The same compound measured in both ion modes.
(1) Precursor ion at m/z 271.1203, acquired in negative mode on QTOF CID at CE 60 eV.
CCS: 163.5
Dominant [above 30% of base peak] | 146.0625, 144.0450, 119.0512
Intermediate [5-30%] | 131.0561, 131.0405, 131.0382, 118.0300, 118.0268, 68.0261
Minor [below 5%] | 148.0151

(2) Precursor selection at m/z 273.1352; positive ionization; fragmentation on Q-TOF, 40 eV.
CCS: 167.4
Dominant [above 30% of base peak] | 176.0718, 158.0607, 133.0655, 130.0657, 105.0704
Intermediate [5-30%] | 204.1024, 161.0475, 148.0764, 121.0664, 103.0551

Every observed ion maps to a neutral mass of 272.1276 from 271.1203 as [M-H]-; 272.1279 from 273.1352 as [M+H]+.
1. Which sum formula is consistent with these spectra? C14H16N4O2
2. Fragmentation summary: from the [M-H]- precursor, 144.0450 C9H6NO-, 118.0300 C7H4NO-, 118.0268 C5H2N4-, 68.0261 C2H2N3-
3. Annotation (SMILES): O=C(CCn1ccnn1)N1CCc2ccc(O)cc2C1
